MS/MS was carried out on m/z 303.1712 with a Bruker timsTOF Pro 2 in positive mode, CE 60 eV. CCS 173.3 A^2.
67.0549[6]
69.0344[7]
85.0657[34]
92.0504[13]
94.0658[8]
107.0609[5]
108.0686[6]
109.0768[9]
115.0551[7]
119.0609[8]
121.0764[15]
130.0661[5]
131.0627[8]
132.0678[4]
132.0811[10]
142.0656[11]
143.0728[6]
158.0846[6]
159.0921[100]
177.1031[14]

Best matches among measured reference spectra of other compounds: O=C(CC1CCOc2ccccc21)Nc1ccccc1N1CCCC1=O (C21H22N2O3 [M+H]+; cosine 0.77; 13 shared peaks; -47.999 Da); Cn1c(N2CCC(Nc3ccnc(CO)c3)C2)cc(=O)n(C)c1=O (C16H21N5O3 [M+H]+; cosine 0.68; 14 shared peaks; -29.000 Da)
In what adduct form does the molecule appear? [M+H]+
What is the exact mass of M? 302.1630
What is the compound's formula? C17H22N2O3
Give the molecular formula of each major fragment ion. 177.1031 C10H13N2O+; 159.0921 C10H11N2+; 142.0656 C10H8N+; 132.0811 C9H10N+; 121.0764 C7H9N2+; 119.0609 C7H7N2+; 92.0504 C6H6N+; 85.0657 C5H9O+
Top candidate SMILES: O=C(CC1CCCCO1)Nc1ccccc1N1CCCC1=O
Title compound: 2-(oxan-2-yl)-N-[2-(2-oxopyrrolidin-1-yl)phenyl]acetamide
